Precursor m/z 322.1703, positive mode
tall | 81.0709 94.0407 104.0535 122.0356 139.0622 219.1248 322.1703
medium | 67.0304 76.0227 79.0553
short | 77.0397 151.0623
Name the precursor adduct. [M+H]+
Which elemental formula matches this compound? C15H23N5OS
Major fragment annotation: 219.1248 C11H15N4O+; 139.0622 C5H7N4O+; 122.0356 C5H4N3O+; 104.0535 C4H10NS+; 94.0407 C4H4N3+; 81.0709 C6H9+; 79.0553 C6H7+; 76.0227 C2H6NS+
Please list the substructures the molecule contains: amide, tertiary amine, thioether
Annotated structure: c1cnc(N)c(C(=O)NCC2(N3CCSCC3)CCCC2)n1
Instrument: Bruker timsTOF Pro 2
Which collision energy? 20/40/60 eV combined
CCS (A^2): 174.1
